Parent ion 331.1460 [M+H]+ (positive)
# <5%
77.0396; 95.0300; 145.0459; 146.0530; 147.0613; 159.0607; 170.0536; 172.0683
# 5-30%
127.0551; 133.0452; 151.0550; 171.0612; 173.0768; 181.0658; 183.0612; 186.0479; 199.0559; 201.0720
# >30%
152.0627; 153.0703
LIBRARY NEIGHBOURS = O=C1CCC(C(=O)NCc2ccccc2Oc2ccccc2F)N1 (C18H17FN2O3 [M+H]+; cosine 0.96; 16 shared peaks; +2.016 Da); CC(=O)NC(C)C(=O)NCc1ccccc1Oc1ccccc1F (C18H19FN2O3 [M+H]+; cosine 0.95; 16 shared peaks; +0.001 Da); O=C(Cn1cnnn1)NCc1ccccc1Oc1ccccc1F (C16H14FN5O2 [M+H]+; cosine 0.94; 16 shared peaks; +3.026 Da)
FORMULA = C18H19FN2O3
FRAGMENTS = 199.0559 C13H8FO+, 183.0612 C13H8F+, 153.0703 C12H9+
SMILES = CCC(=O)NCC(=O)NCc1ccccc1Oc1ccccc1F
INSTRUMENT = Bruker timsTOF Pro 2
COLLISION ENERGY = 60 eV
CCS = 173.2
